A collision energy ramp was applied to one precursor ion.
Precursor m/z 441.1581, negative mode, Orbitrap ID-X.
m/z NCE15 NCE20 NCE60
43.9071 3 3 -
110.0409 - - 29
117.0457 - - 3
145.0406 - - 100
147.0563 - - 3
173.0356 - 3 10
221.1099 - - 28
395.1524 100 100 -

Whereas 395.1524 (C21H20FN4O3-) is the most intense fragment under gentle conditions, 145.0406 (C8H5N2O-) prevails under harsh ones.
{"adduct": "[M+HCOO]-", "fragments": "395.1524 C21H20FN4O3-; 221.1099 C12H14FN2O-; 173.0356 C9H5N2O2-; 145.0406 C8H5N2O-; 110.0409 C6H5FN-", "formula": "C21H21FN4O3", "smiles": "O=C(Nc1cccc(F)c1)C1CCN(C(=O)Cn2c(=O)[nH]c3ccccc32)CC1"}
